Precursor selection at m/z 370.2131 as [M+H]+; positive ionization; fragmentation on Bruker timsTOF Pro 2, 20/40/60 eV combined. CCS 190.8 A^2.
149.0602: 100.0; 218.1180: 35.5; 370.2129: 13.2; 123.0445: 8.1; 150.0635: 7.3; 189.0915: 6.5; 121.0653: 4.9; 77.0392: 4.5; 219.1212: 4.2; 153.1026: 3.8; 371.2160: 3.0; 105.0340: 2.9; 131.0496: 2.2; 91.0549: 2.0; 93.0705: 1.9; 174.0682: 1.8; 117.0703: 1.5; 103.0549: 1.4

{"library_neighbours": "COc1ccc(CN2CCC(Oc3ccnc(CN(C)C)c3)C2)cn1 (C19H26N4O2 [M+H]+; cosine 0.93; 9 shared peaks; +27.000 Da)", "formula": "C21H27N3O3", "fragments": "218.1180 C13H16NO2+; 149.0602 C9H9O2+; 123.0445 C7H7O2+", "rdbe": "10", "smiles": "N1(Cc2ccc3c(c2)OCCO3)CCC(Oc2ccnc(CN(C)C)c2)C1"}
